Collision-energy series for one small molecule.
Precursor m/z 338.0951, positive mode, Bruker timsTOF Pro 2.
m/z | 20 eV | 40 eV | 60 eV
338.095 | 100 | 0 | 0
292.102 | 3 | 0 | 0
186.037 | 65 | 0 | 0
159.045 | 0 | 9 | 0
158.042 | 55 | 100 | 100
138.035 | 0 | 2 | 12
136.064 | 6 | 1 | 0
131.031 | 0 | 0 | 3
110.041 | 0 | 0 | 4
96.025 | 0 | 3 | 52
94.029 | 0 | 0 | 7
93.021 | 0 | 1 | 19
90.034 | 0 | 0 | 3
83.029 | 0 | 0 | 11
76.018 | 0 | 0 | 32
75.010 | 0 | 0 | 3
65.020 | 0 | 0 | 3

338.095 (C15H14F2N3O4+) rules the low-energy spectrum, and 158.042 (C7H6F2NO+) rules the high-energy one.
1. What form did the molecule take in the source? [M+H]+
2. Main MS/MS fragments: 186.037 C8H6F2NO2+; 158.042 C7H6F2NO+; 138.035 C7H5FNO+; 93.021 C5H3NO+; 76.018 C5H2N+
3. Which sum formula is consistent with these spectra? C15H13F2N3O4
4. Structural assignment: CN(C(=O)c1cc(OCC(F)F)ccn1)c1ccc([N+](=O)[O-])cc1
